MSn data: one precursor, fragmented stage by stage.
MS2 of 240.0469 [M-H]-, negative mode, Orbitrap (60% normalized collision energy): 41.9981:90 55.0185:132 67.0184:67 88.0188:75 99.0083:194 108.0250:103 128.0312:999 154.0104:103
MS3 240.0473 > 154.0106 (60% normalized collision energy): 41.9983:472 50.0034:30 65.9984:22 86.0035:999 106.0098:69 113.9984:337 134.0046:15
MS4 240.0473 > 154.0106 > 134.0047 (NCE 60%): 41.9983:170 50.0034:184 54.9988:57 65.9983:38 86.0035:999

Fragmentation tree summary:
C11H8F2NO3- -(C4H6O2)-> C7H2F2NO- -(FH)-> C7HFNO-
- Anyone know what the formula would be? C11H9F2NO3
- Annotated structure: O=C(O)C1CC(=O)N(c2cc(F)cc(F)c2)C1
